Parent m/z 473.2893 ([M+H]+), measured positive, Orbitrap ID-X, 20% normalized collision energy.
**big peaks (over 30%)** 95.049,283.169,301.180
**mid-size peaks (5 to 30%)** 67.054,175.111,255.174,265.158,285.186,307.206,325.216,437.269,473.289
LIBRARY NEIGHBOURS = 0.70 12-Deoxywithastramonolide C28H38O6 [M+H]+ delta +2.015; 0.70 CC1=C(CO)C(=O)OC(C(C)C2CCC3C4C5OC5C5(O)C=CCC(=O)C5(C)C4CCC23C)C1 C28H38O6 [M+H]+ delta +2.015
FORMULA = C28H40O6
NEUTRAL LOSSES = H4O2 (two waters) to 437.269
NP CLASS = Terpenoids / Steroids / Ergostane steroids
GROUPS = lactone, ketone, alcohol, epoxide, steroid-type tetracycle
SMILES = CC1=C(CO)C(=O)OC(C(C)C2CCC3C4CC5OC56C(O)CCC(=O)C6(C)C4CCC23C)C1
NAME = Dihydrowithaferin A
